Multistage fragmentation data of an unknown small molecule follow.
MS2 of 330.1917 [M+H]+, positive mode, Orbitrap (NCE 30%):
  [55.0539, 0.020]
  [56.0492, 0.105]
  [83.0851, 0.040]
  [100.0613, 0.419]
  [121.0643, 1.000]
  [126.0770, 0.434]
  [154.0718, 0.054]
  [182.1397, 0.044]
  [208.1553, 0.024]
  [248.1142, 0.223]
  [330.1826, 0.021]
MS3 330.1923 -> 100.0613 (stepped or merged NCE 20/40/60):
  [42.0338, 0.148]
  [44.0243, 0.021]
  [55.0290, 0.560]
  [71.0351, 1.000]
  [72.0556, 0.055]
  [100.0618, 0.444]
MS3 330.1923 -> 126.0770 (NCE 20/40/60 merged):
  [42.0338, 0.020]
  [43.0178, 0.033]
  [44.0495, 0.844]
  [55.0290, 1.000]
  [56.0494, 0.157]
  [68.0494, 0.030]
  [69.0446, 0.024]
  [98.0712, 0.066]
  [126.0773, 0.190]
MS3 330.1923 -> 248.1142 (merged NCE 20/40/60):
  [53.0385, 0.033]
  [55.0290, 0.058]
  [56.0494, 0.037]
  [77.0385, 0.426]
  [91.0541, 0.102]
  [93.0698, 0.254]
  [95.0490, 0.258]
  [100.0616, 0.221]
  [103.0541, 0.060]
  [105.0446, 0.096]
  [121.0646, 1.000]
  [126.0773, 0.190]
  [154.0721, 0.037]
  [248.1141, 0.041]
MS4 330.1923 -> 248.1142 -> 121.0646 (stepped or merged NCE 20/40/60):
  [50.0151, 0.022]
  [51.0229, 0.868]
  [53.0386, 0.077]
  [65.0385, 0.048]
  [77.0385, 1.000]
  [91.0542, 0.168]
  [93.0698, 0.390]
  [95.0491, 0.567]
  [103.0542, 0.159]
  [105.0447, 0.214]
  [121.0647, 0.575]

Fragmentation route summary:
C17H24N5O2+ -(C15H18O2)-> C2H6N5+
C17H24N5O2+ -(C13H16O2)-> C4H8N5+
C17H24N5O2+ -(C6H10)-> C11H14N5O2+ -(C3H5N5O)-> C8H9O+
{"formula": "C17H23N5O2", "smiles": "c1ccc(OC(C)C(=O)NCc2nnnn2C2CCCCC2)cc1"}
